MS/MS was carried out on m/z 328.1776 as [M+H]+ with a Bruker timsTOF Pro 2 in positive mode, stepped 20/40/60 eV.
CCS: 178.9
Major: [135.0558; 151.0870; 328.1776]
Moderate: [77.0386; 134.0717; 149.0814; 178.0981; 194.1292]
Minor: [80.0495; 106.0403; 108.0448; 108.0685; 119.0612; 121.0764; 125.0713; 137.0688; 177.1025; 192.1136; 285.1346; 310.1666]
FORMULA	C17H21N5O2
SMILES	C1(c2cc(C(=O)N3CCN(c4cc(OC)ccn4)CC3)n[nH]2)CC1
